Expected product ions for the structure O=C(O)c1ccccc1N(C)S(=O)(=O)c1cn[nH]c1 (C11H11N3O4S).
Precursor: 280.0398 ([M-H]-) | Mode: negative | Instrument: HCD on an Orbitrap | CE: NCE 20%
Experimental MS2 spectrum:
{65.0141, 0.058};{129.9838, 0.511};{130.9916, 0.259};{143.0610, 0.058};{172.0875, 0.935};{209.0384, 1.000};{236.0494, 0.275};{280.0393, 0.378}
